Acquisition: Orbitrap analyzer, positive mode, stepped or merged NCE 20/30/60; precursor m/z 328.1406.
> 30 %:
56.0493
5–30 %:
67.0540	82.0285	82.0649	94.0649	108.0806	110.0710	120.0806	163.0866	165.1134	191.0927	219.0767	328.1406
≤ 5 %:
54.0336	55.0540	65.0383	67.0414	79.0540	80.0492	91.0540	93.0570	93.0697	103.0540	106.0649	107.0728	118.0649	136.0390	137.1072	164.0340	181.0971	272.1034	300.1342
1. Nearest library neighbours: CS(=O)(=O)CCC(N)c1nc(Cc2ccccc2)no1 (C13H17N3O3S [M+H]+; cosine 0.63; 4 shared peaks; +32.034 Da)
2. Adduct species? [M+H]+
3. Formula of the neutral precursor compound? C16H17N5O3
4. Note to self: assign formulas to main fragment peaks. 163.0866 C9H11N2O+; 110.0710 C5H8N3+; 56.0493 C3H6N+
5. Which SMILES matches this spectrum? O=C(Nc1ccc2c(c1)OCO2)N1CC(n2cc(C3CC3)nn2)C1
